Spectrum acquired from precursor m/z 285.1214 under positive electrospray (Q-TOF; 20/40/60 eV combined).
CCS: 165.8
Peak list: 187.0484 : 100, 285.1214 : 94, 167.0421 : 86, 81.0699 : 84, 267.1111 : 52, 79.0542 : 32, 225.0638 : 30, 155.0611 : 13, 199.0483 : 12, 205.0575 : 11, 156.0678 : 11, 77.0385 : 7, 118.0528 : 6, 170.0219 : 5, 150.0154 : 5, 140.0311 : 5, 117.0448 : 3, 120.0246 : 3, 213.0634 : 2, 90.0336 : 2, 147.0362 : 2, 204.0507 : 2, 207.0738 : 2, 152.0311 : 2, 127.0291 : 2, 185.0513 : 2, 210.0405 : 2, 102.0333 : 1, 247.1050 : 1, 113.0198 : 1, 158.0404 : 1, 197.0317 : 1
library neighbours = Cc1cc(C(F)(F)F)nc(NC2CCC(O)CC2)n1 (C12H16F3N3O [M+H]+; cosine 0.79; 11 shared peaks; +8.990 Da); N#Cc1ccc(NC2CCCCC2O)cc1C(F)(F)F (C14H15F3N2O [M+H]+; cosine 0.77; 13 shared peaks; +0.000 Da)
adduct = [M+H]+
neutral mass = 284.1136
formula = C14H15F3N2O
diagnostic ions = 77.0385 = phenyl
smiles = N#Cc1ccc(NC2CCCC(O)C2)cc1C(F)(F)F
name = 4-[(3-hydroxycyclohexyl)amino]-2-(trifluoromethyl)benzonitrile
